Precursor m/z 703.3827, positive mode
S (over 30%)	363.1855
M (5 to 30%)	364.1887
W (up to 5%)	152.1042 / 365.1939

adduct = [2M+Na]+
formula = C18H26F2N2O2
groups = alcohol, urea, benzene ring, piperidine, aryl fluoride
smiles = CC(C)C(NC(=O)N1CCC(C)(CO)CC1)c1ccc(F)cc1F
instrument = Bruker timsTOF Pro 2
collision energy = 60 eV
ccs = 263.2
